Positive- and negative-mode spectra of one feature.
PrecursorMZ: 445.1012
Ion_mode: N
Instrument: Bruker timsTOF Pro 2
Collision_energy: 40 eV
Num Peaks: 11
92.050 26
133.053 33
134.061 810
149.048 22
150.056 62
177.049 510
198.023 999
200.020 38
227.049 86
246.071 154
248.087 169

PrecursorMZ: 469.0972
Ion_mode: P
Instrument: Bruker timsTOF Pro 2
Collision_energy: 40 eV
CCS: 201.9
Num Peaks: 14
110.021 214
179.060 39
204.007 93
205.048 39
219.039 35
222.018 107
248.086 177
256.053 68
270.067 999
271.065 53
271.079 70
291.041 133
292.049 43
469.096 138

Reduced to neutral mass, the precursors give 446.1085 from 445.1012 as [M-H]-, 446.1080 from 469.0972 as [M+Na]+.
Q: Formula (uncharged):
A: C20H22N4O4S2
Q: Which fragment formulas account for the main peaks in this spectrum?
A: from the [M+Na]+ precursor, 291.041 C11H12N2NaO4S+; 270.067 C12H13N3NaOS+
Q: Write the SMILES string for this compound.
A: CC(=O)Nc1ccc(S(=O)(=O)N(C)CC(=O)Nc2nc3c(C)cc(C)cc3s2)cc1
Q: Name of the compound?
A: N-(4,6-dimethyl-1,3-benzothiazol-2-yl)-2-(N-methyl-4-acetamidobenzenesulfonamido)acetamide
